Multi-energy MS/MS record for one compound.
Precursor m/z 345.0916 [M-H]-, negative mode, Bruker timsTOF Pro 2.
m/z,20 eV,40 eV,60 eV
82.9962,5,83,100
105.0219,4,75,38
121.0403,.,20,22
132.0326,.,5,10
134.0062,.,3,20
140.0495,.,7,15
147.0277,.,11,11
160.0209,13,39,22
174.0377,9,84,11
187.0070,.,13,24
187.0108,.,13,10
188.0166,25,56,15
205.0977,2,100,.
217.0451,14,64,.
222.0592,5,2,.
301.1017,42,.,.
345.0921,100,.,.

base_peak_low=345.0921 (C17H17N2O4S-); base_peak_high=82.9962 (C4H3S-)
- For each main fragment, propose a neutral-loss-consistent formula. 301.1017 C16H17N2O2S-; 217.0451 C11H9N2OS-; 205.0977 C11H13N2O2-; 174.0377 C10H8NS-; 147.0277 C9H7S-; 134.0062 C7H4NS-; 121.0403 C6H5N2O-; 105.0219 C6H3NO-
- Suggest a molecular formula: C17H18N2O4S
- Resolved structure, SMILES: O=C(O)c1cccc(C(=O)N(Cc2cccs2)CC2CCCO2)n1
